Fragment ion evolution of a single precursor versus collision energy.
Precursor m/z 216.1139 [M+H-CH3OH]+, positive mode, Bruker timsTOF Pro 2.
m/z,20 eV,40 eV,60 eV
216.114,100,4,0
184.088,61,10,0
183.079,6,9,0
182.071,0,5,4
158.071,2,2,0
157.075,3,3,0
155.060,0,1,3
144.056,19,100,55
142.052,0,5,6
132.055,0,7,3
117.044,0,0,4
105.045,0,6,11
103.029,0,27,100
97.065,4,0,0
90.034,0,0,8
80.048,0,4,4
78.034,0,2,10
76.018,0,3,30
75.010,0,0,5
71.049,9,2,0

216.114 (C12H14N3O+) is most intense at low collision energy but is overtaken by 103.029 (C6H3N2+) at high collision energy.
Q: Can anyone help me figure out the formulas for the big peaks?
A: 184.088 C11H10N3+; 144.056 C8H6N3+; 105.045 C6H5N2+; 103.029 C6H3N2+; 78.034 C5H4N+; 76.018 C5H2N+
Q: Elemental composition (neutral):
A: C13H17N3O2
Q: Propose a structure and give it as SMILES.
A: COCC1CC(OC)CN1c1ncccc1C#N
